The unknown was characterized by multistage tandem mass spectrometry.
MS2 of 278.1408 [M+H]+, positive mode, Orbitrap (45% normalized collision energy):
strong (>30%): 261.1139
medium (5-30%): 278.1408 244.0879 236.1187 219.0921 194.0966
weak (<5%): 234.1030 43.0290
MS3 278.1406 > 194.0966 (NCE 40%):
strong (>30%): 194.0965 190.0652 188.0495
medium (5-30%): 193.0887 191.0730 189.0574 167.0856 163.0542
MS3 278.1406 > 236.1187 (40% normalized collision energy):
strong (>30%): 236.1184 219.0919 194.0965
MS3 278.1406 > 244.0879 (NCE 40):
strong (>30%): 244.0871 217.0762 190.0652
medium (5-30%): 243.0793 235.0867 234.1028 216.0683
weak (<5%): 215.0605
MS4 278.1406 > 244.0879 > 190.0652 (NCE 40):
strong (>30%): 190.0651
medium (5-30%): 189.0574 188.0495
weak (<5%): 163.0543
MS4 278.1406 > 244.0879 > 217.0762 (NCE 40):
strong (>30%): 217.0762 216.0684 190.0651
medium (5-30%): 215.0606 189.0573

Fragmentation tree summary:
C16H16N5+ -(C2H4N4)-> C14H12N+
C16H16N5+ -(CH2N2)-> C15H14N3+
C16H16N5+ -(H6N2)-> C16H10N3+ -(C2H2N2)-> C14H8N+
C16H16N5+ -(H6N2)-> C16H10N3+ -(CHN)-> C15H9N2+
1. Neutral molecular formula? C16H15N5
2. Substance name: dapi
3. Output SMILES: N=C(N)c1ccc(-c2cc3ccc(C(=N)N)cc3[nH]2)cc1
